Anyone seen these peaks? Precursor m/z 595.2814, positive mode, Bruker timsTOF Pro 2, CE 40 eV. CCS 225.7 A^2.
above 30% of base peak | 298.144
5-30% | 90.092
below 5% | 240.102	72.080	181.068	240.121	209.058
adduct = [2M+H]+
neutral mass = 297.1365
precursor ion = C36H39N2O6+
formula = C18H19NO3
rdbe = 10
groups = amide; alcohol; benzene ring; furan
smiles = CC(CO)N(C)C(=O)Cc1cc2c(ccc3ccccc32)o1
name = N-(1-hydroxypropan-2-yl)-N-methyl-2-{naphtho[2,1-b]furan-2-yl}acetamide
